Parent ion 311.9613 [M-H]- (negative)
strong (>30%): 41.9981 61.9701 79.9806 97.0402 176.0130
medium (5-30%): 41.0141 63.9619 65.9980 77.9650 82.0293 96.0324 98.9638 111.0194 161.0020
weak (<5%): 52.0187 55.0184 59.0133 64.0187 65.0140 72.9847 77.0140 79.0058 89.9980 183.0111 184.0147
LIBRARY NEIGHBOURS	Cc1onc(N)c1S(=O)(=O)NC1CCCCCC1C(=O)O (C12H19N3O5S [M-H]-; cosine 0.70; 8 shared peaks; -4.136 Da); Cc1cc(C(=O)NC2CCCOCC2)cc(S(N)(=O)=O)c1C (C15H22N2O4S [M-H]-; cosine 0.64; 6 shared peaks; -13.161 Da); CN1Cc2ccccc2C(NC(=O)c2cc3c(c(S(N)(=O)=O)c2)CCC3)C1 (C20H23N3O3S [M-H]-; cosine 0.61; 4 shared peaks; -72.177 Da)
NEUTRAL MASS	312.9691
FORMULA	C8H9Cl2N3O4S
FRAGMENTS	97.0402 C4H5N2O-, 79.9806 H2NO2S-, 41.9981 CNO-
RDBE	5
SMILES	Cc1onc(N)c1S(=O)(=O)NC(=O)C1CC1(Cl)Cl
INSTRUMENT	Orbitrap ID-X
COLLISION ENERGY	NCE 60
